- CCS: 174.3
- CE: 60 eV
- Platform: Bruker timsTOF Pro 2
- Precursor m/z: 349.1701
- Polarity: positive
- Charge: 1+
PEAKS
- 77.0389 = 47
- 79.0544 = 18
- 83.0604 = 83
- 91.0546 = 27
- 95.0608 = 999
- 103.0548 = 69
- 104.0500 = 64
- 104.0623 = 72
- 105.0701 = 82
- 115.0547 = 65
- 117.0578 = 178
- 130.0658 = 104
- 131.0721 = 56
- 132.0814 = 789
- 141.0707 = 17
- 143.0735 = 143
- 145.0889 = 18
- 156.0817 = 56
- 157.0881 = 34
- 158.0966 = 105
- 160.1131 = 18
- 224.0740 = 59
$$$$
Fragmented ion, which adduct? [M+H]+
Chemical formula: C17H24N4O2S
Any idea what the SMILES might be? CC(c1cccc(N2CCCS2(=O)=O)c1)N(C)Cc1nccn1C
State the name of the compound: 2-[3-(1-{methyl[(1-methyl-1H-imidazol-2-yl)methyl]amino}ethyl)phenyl]-1lambda6,2-thiazolidine-1,1-dione
